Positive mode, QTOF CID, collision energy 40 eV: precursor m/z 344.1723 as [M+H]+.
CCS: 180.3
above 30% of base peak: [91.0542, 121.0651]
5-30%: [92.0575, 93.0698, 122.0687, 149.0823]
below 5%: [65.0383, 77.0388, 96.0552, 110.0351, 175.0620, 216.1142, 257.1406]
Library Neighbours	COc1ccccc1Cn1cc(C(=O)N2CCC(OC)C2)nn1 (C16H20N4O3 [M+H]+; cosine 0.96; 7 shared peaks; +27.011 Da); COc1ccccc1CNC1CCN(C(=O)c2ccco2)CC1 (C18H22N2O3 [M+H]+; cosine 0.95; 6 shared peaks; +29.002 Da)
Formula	C17H21N5O3
Diagnostic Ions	91.0542 = benzyl/tropylium, 77.0388 = phenyl
Groups	alcohol, methoxy, nitrile, urea, benzene ring, pyrazole
Smiles	COc1ccccc1CN(CCO)C(=O)Nc1ccn(CCC#N)n1
